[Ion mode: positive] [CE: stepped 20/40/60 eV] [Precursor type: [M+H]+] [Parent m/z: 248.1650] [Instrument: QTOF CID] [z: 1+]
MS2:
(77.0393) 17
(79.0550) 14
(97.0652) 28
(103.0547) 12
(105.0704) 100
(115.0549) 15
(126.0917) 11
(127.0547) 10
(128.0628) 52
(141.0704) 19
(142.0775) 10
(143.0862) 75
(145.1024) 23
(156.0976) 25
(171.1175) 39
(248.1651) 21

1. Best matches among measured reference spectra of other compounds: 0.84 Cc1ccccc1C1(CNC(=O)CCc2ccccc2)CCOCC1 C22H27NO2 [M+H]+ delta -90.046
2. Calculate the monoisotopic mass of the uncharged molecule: 247.1572
3. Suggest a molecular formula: C15H21NO2
4. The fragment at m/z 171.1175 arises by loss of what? C2H7NO2
5. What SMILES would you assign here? CC(=O)NCC1(c2ccccc2C)CCOCC1
